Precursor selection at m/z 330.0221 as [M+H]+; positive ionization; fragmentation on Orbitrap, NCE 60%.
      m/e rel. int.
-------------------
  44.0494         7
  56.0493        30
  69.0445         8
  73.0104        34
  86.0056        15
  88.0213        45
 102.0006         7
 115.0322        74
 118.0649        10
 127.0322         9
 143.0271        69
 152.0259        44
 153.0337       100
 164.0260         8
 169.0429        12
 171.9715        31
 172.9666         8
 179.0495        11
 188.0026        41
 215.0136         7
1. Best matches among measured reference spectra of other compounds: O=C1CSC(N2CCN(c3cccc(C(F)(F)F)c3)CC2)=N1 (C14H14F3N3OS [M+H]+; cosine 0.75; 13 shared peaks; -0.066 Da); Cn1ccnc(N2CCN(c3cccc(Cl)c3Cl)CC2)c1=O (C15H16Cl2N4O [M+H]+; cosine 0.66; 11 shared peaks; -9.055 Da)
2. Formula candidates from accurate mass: C19H7NO3S (+0.5 ppm), C12H7N7OS2 (-1.6 ppm), C11H11N3O5S2 (+2.5 ppm), C13H13Cl2N3OS (-2.5 ppm); 45 CHNOPSFCl formulas within 5 ppm
3. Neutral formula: C13H13Cl2N3OS
4. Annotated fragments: 188.0026 C8H8Cl2N+, 171.9715 C7H4Cl2N+, 169.0429 C7H9N2OS+, 152.0259 C8H7ClN+, 143.0271 C5H7N2OS+, 115.0322 C4H7N2S+, 86.0056 C3H4NS+, 56.0493 C3H6N+
5. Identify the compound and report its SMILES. O=C1CSC(N2CCN(c3ccc(Cl)c(Cl)c3)CC2)=N1
6. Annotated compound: 2-[4-(3,4-dichlorophenyl)-1-piperazinyl]-1,3-thiazol-4(5H)-one
